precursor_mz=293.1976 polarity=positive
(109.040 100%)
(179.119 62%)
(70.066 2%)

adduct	[M+H]+
neutral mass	292.1899
formula	C15H24N4O2
fragments	179.119 C10H15N2O+, 109.040 C5H5N2O+
groups	amide, pyrrolidine, pyrazole
smiles	C1CCN(C(=O)c2cnn(CCC(C)C)c2C)C1C(N)=O
instrument	Bruker timsTOF Pro 2
collision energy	40 eV
ccs	174.1
